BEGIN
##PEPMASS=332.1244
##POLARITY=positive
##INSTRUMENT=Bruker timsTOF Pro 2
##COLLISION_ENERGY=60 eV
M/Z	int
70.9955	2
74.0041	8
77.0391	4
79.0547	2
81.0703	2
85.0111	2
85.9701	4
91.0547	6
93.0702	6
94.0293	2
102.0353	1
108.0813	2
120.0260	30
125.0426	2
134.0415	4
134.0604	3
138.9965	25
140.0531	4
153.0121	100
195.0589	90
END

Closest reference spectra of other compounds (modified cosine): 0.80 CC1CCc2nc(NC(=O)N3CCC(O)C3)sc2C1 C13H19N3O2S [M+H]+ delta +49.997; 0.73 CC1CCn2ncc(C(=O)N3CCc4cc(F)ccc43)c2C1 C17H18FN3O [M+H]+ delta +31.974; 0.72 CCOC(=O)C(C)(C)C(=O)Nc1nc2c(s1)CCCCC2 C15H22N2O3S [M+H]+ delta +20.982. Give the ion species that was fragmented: [M+H]+. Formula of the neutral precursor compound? C14H19F2N3O2S. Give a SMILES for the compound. CC1CCc2nc(NC(=O)N3CCOCC(F)(F)C3)sc2C1.
